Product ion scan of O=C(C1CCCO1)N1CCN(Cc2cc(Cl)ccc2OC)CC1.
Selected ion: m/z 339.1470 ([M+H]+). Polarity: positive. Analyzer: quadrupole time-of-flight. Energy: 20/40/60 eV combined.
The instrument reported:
89.039 (123), 91.055 (68), 99.000 (67), 125.016 (942), 127.032 (98), 153.022 (20), 155.027 (999), 183.114 (40), 339.148 (620)
Collision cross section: 181.8
